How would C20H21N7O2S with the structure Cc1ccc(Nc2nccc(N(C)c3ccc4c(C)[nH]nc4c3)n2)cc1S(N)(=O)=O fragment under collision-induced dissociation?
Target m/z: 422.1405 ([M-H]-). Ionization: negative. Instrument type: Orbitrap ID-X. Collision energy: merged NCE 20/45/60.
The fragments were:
[422.1388 100] [406.1078 10] [358.1764 3] [342.1459 10] [224.0491 25] [210.0335 4] [160.0874 6] [158.0720 3] [130.0535 3] [79.9808 11] [78.9729 4] [61.9702 4]
